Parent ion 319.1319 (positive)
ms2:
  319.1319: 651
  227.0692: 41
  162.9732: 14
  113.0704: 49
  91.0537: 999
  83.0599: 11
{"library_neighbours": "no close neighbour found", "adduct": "[M+H]+", "formula": "C16H19ClN4O", "fragments": "227.0692 C9H12ClN4O+, 113.0704 C5H9N2O+, 91.0537 C7H7+", "neutral_losses": "C7H8 (toluene) to 227.0692", "rdbe": "9", "smiles": "Cn1ncc(Cl)c1C(=O)N1CCN(Cc2ccccc2)CC1", "name": "(4-benzylpiperazin-1-yl)(4-chloro-1-methyl-1H-pyrazol-5-yl)methanone", "instrument": "Orbitrap ID-X", "collision_energy": "NCE 20"}
